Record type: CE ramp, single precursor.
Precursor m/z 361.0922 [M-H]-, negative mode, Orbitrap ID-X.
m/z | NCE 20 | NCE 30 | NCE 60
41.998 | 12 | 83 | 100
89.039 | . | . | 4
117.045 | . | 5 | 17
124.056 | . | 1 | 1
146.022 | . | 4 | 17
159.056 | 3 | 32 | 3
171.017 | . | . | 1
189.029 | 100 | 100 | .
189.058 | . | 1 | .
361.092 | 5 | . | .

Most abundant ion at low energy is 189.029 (C7H4F3N2O-); at high energy it is 41.998 (CNO-).
formula	C17H13F3N4O2
smiles	O=C(NCCc1nnc(-c2ccccc2)o1)c1ccnc(C(F)(F)F)c1
